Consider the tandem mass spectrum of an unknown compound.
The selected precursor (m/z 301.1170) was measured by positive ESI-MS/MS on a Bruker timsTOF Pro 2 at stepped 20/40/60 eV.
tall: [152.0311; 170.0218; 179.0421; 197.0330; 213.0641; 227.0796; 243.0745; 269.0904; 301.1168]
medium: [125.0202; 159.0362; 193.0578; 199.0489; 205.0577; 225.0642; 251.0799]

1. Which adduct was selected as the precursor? [M+H]+
2. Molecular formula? C14H15F3N2O2
3. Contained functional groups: methoxy, aniline nitrogen, nitrile, benzene ring, morpholine, trifluoromethyl
4. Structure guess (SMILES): COCC1CN(c2cc(C#N)ccc2C(F)(F)F)CCO1
